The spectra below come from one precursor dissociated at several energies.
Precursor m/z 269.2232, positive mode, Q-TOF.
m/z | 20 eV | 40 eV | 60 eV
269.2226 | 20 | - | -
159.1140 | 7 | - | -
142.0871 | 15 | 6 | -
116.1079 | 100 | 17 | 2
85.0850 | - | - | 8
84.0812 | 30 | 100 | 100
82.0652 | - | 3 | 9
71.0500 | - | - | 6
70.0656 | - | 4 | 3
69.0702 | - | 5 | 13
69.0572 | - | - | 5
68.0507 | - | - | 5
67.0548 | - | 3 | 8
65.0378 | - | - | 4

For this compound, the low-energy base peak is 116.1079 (C6H14NO+) and the high-energy base peak is 84.0812 (C5H10N+).
adduct	[M+H]+
fragments	142.0871 C7H12NO2+; 116.1079 C6H14NO+; 84.0812 C5H10N+; 69.0702 C5H9+
formula	C15H28N2O2
smiles	COC1CCN(C(=O)NC2CCCCCCC2)CC1
